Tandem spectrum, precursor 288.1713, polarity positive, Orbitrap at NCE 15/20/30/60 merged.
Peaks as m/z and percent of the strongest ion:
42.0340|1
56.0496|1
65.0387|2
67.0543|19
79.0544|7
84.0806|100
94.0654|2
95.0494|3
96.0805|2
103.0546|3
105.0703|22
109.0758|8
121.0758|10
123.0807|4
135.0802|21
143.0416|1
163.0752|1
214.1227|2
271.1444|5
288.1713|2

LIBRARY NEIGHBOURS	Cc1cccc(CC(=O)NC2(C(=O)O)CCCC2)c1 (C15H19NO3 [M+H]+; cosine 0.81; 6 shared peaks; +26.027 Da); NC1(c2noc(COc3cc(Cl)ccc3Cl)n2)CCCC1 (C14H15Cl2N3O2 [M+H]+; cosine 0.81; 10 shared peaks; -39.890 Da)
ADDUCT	[M+H]+
CANDIDATE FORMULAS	C13H22FN3O3 (-1.7 ppm), C7H23FN7O2P (+1.9 ppm), C16H21N3O2 (+2.3 ppm); 9 CHNOPSFCl formulas within 5 ppm
FORMULA	C16H21N3O2
FRAGMENTS	271.1444 C16H19N2O2+; 135.0802 C9H11O+; 121.0758 C7H9N2+; 109.0758 C6H9N2+; 105.0703 C8H9+; 84.0806 C5H10N+; 79.0544 C6H7+; 67.0543 C5H7+
NEUTRAL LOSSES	H3N (ammonia) to 271.1444
SMILES	Cc1ccc(C)c(OCc2nc(C3(N)CCCC3)no2)c1
NAME	1-{5-[(2,5-dimethylphenoxy)methyl]-1,2,4-oxadiazol-3-yl}cyclopentan-1-amine
